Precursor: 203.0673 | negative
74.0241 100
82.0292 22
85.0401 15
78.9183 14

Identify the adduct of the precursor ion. [M-H]-
Calc. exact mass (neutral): 204.0746
Formula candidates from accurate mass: C7H12N2O5 (-0.2 ppm), C13H10F2 (-2.4 ppm), C10H17ClS (+3.1 ppm), C8H16N2S2 (-4.5 ppm)
Molecular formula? C7H12N2O5
Neutral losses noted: C5H7NO3 (pyroglutamic acid) to 74.0241
Assigned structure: NC(CCC(=O)NCC(=O)O)C(=O)O
What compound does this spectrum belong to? gamma-Glu-Gly
Occurs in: Dietes robinsoniana, Dietes iridioides and others
Which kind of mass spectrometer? Orbitrap ID-X
Energy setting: NCE 60
